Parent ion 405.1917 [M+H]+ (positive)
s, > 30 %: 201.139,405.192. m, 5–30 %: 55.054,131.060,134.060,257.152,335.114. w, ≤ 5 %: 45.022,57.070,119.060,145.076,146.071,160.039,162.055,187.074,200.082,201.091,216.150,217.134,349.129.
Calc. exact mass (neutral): 404.1848. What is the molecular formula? C23H24N4O3. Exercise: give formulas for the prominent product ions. 335.114 C18H15N4O3+, 187.074 C10H9N3O+, 134.060 C8H8NO+, 131.060 C8H7N2+, 55.054 C4H7+. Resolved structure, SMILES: CC1CCN(c2ccc(-c3noc(CN4C(=O)COc5ccccc54)n3)cc2)CC1. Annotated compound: 4-({3-[4-(4-METHYLPIPERIDIN-1-YL)PHENYL]-1,2,4-OXADIAZOL-5-YL}METHYL)-3,4-DIHYDRO-2H-1,4-BENZOXAZIN-3-ONE. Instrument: Orbitrap ID-X. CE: stepped or merged NCE 20/60.
